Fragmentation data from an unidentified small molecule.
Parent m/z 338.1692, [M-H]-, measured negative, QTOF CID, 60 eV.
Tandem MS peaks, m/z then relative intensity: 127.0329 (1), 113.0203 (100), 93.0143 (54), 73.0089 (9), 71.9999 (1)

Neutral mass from [M-H]-: 338.1692 + 1.0073 = 339.1765 Da.
Mass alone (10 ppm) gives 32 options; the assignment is C17H23F2N3O2, error +1.9 ppm, RDBE 7.
How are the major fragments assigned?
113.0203 C6H3F2-, loss of C11H19N3O2
93.0143 C6H2F-, loss of C11H20FN3O2
73.0089 C6H-, loss of C11H21F2N3O2
Product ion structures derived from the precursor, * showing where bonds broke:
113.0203 *c1ccc(F)c(F)c1
The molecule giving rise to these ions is O=C(NC)C(NC(=O)CN1CCC(C)CC1)c1ccc(F)c(F)c1 (C17H23F2N3O2).
